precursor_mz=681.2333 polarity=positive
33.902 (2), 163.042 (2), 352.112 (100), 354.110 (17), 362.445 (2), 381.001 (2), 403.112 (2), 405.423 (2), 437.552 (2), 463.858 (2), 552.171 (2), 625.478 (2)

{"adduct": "[2M+Na]+", "formula": "C14H20FN3O3S", "smiles": "C1CN(S(=O)(=O)N(C)C)CCN1C(=O)Cc1ccccc1F", "instrument": "Bruker timsTOF Pro 2", "collision_energy": "stepped 20/40/60 eV", "ccs": "234.8"}
